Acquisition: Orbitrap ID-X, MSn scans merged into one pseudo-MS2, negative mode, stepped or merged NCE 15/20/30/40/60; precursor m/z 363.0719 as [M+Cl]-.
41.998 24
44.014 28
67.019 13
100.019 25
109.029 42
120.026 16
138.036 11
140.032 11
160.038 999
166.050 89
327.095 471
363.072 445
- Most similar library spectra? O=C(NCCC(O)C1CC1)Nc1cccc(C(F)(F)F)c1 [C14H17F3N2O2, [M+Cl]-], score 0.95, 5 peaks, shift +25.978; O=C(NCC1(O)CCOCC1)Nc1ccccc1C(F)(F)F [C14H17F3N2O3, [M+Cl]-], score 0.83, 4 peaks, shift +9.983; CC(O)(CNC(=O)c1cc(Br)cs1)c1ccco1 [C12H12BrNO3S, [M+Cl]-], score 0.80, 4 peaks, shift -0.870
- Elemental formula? C15H15F3N2O3
- Can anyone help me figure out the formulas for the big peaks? 327.095 C15H14F3N2O3-; 166.050 C8H8NO3-; 160.038 C7H5F3N-
- Any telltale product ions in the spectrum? 41.998 = cyanate
- Structure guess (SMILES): O=C(NCCC(O)c1ccco1)Nc1ccc(C(F)(F)F)cc1
